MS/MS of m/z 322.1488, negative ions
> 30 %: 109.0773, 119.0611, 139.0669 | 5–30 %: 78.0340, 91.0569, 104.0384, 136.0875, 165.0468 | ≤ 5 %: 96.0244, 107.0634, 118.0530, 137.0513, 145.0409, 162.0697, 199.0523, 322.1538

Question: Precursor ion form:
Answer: [M-H]-
Question: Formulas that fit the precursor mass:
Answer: C15H19F2N5O (+1.0 ppm), C15H27F2NS2 (+2.4 ppm), C12H26ClN5OS (+4.4 ppm), C11H26N5O2PS (+4.9 ppm), C10H19F6N5 (+5.0 ppm); 27 CHNOPSFCl formulas within 10 ppm
Question: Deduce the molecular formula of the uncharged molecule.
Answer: C15H19F2N5O
Question: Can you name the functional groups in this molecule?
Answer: amide, pyridine, pyrazole
Question: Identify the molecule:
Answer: 2-[1-(difluoromethyl)-3,5-dimethyl-1H-pyrazol-4-yl]-N-[2-(dimethylamino)pyridin-3-yl]acetamide
Question: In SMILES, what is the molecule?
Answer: Cc1nn(C(F)F)c(C)c1CC(=O)Nc1cccnc1N(C)C
Question: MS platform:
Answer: Bruker timsTOF Pro 2
Question: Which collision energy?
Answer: 40 eV
Question: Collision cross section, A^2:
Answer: 174.9
